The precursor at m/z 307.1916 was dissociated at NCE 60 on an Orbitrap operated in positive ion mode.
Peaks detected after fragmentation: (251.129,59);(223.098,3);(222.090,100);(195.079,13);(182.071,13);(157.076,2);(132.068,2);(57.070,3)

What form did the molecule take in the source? [M+H]+. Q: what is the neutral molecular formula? C19H22N4. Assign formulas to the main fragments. 251.129 C15H15N4+; 223.098 C13H11N4+; 222.090 C13H10N4+; 57.070 C4H9+. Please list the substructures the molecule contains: nitrile; benzene ring; pyridine; imidazole. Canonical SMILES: CCCc1cc(NC(C)CC)n2c(nc3ccccc32)c1C#N.
